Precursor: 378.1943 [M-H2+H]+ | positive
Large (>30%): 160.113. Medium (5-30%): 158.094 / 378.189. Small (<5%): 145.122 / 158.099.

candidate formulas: C15H30ClF4N3O (+3.5 ppm), C21H25N5O2 (+4.9 ppm), C13H29N7O4S (+6.6 ppm), C13H24F3N9O (-7.7 ppm); 42 CHNOPSFCl formulas within 10 ppm
formula: C21H25N5O2
fragments: 160.113 C11H14N+
groups: amide, aniline nitrogen, benzene ring, pyrrolidine, pyrazole
name: N-methyl-5-[(4-methyl-1H-pyrazol-1-yl)methyl]-N-{[2-(pyrrolidin-1-yl)phenyl]methyl}-1,2-oxazole-3-carboxamide
smiles: Cc1cnn(Cc2cc(C(=O)N(C)Cc3ccccc3N3CCCC3)no2)c1
instrument: Bruker timsTOF Pro 2
collision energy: 20 eV
ccs: 191.5
